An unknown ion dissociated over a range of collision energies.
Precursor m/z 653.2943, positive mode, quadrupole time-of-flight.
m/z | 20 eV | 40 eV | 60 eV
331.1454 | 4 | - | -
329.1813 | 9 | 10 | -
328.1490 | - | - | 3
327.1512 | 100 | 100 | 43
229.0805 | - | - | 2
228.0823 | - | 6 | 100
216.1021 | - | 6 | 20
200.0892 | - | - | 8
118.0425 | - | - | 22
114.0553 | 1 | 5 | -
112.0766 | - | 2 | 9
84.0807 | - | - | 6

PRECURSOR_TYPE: [2M+H]+. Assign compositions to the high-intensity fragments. 228.0823 C14H11FNO+, 216.1021 C13H14NO2+. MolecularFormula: C19H19FN2O2. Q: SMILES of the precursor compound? O=C(Nc1ccc(F)cc1)c1ccc(CN2CCCCC2=O)cc1.
